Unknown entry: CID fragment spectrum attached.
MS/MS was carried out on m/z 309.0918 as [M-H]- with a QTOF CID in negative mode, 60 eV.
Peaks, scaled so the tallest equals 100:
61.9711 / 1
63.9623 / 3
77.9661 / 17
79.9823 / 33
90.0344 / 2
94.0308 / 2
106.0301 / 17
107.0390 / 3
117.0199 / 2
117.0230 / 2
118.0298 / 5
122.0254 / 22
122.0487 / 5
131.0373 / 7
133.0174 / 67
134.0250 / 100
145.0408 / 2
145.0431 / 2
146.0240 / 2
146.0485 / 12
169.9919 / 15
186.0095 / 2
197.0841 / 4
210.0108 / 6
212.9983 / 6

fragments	210.0108 C8H6N2O3S-; 169.9919 C6H4NO3S-; 131.0373 C8H5NO-; 79.9823 H2NO2S-; 77.9661 NO2S-
formula	C14H18N2O4S
smiles	COc1ccc(S(N)(=O)=O)cc1NC(=O)CC1C=CCC1
